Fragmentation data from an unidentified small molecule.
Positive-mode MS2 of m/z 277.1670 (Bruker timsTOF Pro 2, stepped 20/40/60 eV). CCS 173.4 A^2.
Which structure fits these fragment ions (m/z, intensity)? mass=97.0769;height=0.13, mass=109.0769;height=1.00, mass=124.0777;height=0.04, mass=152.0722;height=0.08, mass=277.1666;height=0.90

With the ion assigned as [M+H]+, the free molecule has mass 277.1670 - 1.0073 = 276.1597.
Within 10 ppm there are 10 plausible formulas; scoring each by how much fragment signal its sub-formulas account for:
C11H21FN4O3 -0.2 ppm, 94%
C12H25N2O3P -2.0 ppm, 94%
C14H20N4O2 +4.0 ppm, 100%
C9H21ClN8 +7.1 ppm, 97%
C11H24N4O2S -8.2 ppm, 94%
Evidence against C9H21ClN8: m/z 124.0777 is matched only by C7H10NO+ from C14H20N4O2.
In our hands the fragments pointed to C14H20N4O2: +4.0 ppm, RDBE 7.
Which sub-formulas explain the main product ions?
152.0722 C8H10NO2+, loss of C6H11N3
124.0777 C7H10NO+, loss of C7H11N3O
109.0769 C6H9N2+, loss of C8H12N2O2
97.0769 C5H9N2+, loss of C9H12N2O2
Conclusion: 5-tert-butyl-N-[(1,5-dimethyl-1H-pyrazol-4-yl)methyl]-1,3-oxazole-4-carboxamide, C14H20N4O2, Cc1c(CNC(=O)c2ncoc2C(C)(C)C)cnn1C.
